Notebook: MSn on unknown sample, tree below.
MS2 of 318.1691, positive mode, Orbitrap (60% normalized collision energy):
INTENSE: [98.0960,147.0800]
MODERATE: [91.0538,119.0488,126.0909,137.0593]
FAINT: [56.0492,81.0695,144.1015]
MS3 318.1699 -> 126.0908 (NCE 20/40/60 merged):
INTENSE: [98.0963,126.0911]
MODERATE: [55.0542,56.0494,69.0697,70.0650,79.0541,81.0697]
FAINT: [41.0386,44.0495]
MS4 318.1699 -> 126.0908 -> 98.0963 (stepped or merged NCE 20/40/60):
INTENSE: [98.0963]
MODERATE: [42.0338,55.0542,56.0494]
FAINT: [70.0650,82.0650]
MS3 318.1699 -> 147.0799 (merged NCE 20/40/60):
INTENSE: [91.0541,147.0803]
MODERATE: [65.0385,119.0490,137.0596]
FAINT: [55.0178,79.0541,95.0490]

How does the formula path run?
C18H24NO4+ -(C11H12O3)-> C7H12NO+ -(CO)-> C6H12N+
C18H24NO4+ -(C8H13NO3)-> C10H11O+
Identify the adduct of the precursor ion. [M+H]+
What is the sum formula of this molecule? C18H23NO4
Annotated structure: c12cc(CC(=O)N3CC(C)CC(C(=O)O)C3)ccc1OCCC2
